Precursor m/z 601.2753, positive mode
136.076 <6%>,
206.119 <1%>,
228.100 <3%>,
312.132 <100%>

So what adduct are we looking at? [2M+Na]+
Exact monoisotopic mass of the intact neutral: 289.1426
Determine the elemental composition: C15H19N3O3
Label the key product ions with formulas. 312.132 C15H19N3NaO3+; 136.076 C8H10NO+
Functional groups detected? amide; methoxy; benzene ring
Top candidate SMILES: n1oc(C)nc1C(NC(=O)CCC)c1ccccc1OC
Instrument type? Bruker timsTOF Pro 2
Which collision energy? 40 eV
CCS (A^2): 246.8
